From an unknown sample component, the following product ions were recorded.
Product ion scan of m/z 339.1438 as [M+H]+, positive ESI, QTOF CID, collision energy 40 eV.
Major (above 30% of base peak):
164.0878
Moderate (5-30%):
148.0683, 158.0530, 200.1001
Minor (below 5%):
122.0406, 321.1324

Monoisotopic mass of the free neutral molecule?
338.1354
Which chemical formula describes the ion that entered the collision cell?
C16H18F3N4O+
Which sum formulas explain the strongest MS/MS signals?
148.0683 C5H8F2N3+, 122.0406 C7H5FN+
Looking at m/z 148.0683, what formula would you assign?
C5H8F2N3+
Neutral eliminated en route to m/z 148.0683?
C11H10FNO
Chemical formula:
C16H17F3N4O
rdbe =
9
Anyone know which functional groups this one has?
lactam, aniline nitrogen, benzene ring, pyrazole, aryl fluoride
Putative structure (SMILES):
O=C1C(Nc2ccn(CC(F)F)n2)CCCN1c1ccccc1F
